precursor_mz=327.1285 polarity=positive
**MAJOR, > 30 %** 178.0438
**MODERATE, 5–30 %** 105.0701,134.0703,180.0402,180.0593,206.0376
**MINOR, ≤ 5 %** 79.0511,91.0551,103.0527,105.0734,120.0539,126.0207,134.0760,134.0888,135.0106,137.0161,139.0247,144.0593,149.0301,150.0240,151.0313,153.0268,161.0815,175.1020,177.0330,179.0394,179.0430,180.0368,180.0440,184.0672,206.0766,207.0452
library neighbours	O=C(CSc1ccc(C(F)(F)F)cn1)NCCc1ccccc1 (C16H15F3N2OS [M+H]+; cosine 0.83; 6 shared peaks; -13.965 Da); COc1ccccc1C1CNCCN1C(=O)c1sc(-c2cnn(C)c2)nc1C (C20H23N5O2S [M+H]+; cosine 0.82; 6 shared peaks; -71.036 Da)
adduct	[M+H]+
candidate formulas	C15H25Cl2FO2 (-1.0 ppm), C17H24ClO2P (+3.0 ppm), C17H18N4OS (+3.3 ppm), C21H20ClF (-7.8 ppm); 53 CHNOPSFCl formulas within 10 ppm
formula	C17H18N4OS
fragments	206.0376 C9H8N3OS+, 180.0593 C8H10N3S+, 178.0438 C8H8N3S+, 134.0703 C7H8N3+, 105.0701 C8H9+
rdbe	11
smiles	Cc1cccc(CNC(=O)CSc2nnc(C)c(C)c2C#N)c1
instrument	Bruker timsTOF Pro 2
collision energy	40 eV
ccs	178.8
